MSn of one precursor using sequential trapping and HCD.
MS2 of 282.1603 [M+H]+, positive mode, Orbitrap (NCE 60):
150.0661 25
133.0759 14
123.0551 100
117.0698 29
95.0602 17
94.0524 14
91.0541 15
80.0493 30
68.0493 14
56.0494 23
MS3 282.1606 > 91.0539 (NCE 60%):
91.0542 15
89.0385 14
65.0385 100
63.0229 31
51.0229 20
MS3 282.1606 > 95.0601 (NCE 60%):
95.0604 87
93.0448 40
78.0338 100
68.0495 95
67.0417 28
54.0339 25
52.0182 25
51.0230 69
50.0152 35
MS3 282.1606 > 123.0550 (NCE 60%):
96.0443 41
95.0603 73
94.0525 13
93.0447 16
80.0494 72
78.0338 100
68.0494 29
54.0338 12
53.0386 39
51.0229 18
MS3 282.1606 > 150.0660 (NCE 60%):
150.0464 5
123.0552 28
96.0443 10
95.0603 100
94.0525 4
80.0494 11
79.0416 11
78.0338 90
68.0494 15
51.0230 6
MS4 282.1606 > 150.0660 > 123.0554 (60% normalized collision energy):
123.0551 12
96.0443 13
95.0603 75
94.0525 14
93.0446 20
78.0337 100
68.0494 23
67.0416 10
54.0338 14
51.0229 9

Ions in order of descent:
C17H20N3O+ -(C10H13N3O)-> C7H7+
C17H20N3O+ -(C12H13NO)-> C5H7N2+
C17H20N3O+ -(C11H13N)-> C6H7N2O+
C17H20N3O+ -(C10H12)-> C7H8N3O+ -(CHN)-> C6H7N2O+
{"formula": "C17H19N3O", "smiles": "NC(=O)c1cnccc1N1CCC(c2ccccc2)CC1"}
